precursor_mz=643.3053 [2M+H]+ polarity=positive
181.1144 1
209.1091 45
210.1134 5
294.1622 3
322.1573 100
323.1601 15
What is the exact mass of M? 321.1489. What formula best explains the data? C16H20FN3O3. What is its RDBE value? 8. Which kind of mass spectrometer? Bruker timsTOF Pro 2. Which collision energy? 40 eV. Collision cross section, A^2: 237.6.
